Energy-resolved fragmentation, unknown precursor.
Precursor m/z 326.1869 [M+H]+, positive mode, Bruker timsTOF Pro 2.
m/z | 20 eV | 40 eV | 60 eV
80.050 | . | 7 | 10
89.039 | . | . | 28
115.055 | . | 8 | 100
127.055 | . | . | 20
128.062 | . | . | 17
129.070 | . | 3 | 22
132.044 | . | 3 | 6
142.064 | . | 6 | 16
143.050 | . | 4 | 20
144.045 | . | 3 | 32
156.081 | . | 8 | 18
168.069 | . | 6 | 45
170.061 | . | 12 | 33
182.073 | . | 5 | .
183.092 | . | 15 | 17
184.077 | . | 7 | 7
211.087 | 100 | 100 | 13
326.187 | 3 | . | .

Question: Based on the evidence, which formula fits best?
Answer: C19H23N3O2
Question: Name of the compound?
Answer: (1s,3s)-N-{[3-(1-benzofuran-2-yl)-1-methyl-1H-pyrazol-4-yl]methyl}-3-methoxy-N-methylcyclobutan-1-amine
Question: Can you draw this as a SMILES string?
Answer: c1(-c2cc3ccccc3o2)nn(C)cc1CN(C)C1CC(OC)C1
